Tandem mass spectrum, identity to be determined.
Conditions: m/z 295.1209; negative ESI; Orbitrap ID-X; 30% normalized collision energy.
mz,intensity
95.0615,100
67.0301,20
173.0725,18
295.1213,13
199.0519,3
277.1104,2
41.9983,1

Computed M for [M-H]-: 295.1209 + 1.0073 = 296.1282
Within 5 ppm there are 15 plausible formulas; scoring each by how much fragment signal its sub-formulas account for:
C13H17FN4O3 -1.0 ppm, 98%
C8H18ClFN8O +1.9 ppm, 100%
C16H16N4O2 +2.9 ppm, 100%
Fragment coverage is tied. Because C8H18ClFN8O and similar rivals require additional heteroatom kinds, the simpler C16H16N4O2 is chosen (+2.9 ppm; RDBE 11).
What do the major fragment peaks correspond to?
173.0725 C10H9N2O-, loss of C6H6N2O
95.0615 C5H7N2-, loss of C11H8N2O2
67.0301 C3H3N2-, loss of C13H12N2O2
Structural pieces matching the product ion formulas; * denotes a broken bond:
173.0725 *Nc1cc(-c2ncco2)ccc1C
95.0615 *c1cnn(CC)c1
67.0301 *c1cnn(*)c1
Answer: C16H16N4O2, CCn1cc(C(=O)Nc2cc(-c3ncco3)ccc2C)cn1
